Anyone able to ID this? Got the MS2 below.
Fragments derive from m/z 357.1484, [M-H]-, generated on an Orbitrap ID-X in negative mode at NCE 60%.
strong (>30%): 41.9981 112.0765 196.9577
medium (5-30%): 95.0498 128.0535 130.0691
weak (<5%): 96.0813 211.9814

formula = C16H26N2O5S
smiles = CC1(C)CC1C(=O)NC(=CCCCCSCC(N)C(=O)O)C(=O)O
name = Cilastatin
